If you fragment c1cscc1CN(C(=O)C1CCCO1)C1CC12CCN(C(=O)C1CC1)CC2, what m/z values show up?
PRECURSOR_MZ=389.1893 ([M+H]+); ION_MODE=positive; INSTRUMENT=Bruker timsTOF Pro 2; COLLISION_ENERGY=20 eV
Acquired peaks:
(97.012 89)
(176.108 36)
(193.134 15)
(223.145 91)
(291.171 88)
(321.164 25)
(389.190 100)
